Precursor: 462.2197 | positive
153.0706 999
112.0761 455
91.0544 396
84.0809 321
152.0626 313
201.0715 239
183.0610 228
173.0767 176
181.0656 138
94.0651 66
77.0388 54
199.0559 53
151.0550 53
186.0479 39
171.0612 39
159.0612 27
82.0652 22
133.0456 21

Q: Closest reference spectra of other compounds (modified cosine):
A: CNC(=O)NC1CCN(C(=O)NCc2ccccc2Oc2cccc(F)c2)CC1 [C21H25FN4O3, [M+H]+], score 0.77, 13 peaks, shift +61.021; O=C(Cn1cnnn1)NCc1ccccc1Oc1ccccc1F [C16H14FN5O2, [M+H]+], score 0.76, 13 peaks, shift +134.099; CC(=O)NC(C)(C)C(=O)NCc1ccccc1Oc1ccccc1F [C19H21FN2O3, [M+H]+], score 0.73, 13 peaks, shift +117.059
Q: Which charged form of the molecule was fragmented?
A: [M+H]+
Q: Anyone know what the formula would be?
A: C27H28FN3O3
Q: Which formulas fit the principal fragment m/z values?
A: 112.0761 C6H10NO+; 91.0544 C7H7+; 84.0809 C5H10N+
Q: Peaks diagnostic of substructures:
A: 91.0544 = benzyl/tropylium; 84.0809 = tetrahydropyridinium (piperidine type); 77.0388 = phenyl
Q: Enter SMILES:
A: O=C(NCc1ccccc1)C1CCN(C(=O)NCc2ccccc2Oc2ccc(F)cc2)CC1
Q: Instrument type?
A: Bruker timsTOF Pro 2
Q: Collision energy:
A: 60 eV
Q: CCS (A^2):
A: 210.9
